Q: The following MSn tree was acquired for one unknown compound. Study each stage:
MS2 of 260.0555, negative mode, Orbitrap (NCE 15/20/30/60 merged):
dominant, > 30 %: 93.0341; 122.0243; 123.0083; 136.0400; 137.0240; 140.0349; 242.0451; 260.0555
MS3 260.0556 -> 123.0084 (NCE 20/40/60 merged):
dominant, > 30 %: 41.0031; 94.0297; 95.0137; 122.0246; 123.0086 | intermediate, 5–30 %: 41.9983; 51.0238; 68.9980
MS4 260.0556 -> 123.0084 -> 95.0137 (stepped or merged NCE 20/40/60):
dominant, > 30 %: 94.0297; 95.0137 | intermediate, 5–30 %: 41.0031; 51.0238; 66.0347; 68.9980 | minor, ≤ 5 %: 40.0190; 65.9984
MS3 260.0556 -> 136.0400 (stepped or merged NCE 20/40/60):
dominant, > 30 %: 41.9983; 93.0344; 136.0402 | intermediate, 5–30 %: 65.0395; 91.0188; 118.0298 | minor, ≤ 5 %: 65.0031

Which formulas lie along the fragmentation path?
C13H10NO5- -(C7H7NO2)-> C6H3O3- -(CO)-> C5H3O2-
C13H10NO5- -(C6H4O3)-> C7H6NO2-
{"adduct": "[M-H]-", "formula": "C13H11NO5", "smiles": "O=C(NC1=CC(=O)C2OC2C1O)c1ccccc1O", "name": "(+)-DHMEQ"}
